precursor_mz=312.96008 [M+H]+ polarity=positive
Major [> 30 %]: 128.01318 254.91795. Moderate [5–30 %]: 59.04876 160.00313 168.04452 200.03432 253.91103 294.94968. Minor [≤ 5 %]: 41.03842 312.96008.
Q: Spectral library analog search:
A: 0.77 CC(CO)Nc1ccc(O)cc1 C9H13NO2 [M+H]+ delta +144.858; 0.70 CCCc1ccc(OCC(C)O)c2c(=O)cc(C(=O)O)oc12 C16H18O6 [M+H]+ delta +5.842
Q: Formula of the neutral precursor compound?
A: C8H10ClIN2O
Q: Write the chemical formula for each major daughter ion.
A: 294.94968 C8H9ClIN2+; 254.91795 C5H5ClIN2+; 168.04452 C8H9ClN2+; 59.04876 C3H7O+
Q: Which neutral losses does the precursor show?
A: H2O (water) to 294.94968
Q: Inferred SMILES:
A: CC(CO)Nc1cc(I)c(Cl)cn1
Q: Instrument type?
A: Orbitrap ID-X
Q: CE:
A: NCE 45%
